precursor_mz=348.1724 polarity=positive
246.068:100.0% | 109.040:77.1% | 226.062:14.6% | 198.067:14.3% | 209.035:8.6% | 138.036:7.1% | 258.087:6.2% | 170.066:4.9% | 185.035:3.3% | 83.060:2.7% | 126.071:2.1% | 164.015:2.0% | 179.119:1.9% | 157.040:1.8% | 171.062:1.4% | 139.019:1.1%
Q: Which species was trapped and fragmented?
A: [M+H]+
Q: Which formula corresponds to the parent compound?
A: C18H22FN3O3
Q: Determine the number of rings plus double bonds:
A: 9
Q: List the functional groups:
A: ester, amide, methoxy, benzene ring, pyrazole, aryl fluoride
Q: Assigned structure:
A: c1(C(=O)Nc2cccc(C(=O)OC)c2F)cnn(C(CC)CC)c1C
Q: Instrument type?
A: Bruker timsTOF Pro 2
Q: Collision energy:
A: 40 eV
Q: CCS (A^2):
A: 181.0
